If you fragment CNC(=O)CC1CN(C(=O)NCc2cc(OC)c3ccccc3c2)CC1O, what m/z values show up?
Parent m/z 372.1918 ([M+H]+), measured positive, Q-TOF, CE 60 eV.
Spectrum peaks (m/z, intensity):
[68.0503, 8 [C4H6N+] | 82.0660, 10 [C5H8N+] | 98.0608, 3 [C5H8NO+] | 110.0607, 9 [C6H8NO+] | 115.0548, 7 [C9H7+] | 127.0547, 10 [C10H7+] | 128.0627, 100 [C10H8+] | 141.0703, 9 [C11H9+] | 143.0858, 3 [C11H11+] | 156.0575, 18 | 171.0809, 75 [C12H11O+]]
